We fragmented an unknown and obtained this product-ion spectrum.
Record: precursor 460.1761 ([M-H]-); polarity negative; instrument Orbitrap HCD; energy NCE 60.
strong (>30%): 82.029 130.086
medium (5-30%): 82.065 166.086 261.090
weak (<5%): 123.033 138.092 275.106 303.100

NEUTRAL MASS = 461.1838
PRECURSOR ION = C27H26NO6-
FRAGMENTS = 261.090 C18H13O2-; 130.086 C6H12NO2-; 82.029 C4H4NO-
FORMULA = C27H27NO6
RDBE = 15
CLASS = Benzofurans
GROUPS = carboxylic acid, amide, benzene ring, furan
SMILES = O=C(O)C(CC(C)C)NC(=O)Cc1c(C)c2cc3c(-c4ccccc4)c(C)oc3cc2oc1=O
NAME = EiM07-29288
